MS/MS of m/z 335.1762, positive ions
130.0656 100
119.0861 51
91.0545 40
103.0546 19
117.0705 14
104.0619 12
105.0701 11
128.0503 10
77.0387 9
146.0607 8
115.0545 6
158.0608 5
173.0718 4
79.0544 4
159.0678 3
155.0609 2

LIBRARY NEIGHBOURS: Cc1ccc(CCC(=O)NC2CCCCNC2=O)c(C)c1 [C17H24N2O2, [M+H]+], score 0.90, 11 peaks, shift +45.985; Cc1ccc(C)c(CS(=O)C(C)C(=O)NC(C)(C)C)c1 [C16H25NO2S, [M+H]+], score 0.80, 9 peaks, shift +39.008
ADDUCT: [M+H]+
NEUTRAL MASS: 334.1681
CANDIDATE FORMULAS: C9H25F2N6O3P (-1.4 ppm), C21H22N2O2 (+2.4 ppm), C17H28ClFO3 (-6.5 ppm); 40 CHNOPSFCl formulas within 10 ppm
FORMULA: C21H22N2O2
FRAGMENTS: 130.0656 C9H8N+, 128.0503 C9H6N+, 119.0861 C9H11+, 117.0705 C9H9+, 105.0701 C8H9+, 104.0619 C8H8+, 103.0546 C8H7+, 91.0545 C7H7+
DIAGNOSTIC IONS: 91.0545 = benzyl/tropylium, 77.0387 = phenyl
SMILES: CCc1ccc(CCC(=O)NCc2cc(=O)[nH]c3ccccc23)cc1
NAME: 3-(4-ethylphenyl)-N-[(2-oxo-1,2-dihydroquinolin-4-yl)methyl]propanamide
INSTRUMENT: Bruker timsTOF Pro 2
COLLISION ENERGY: 60 eV
CCS: 178.0
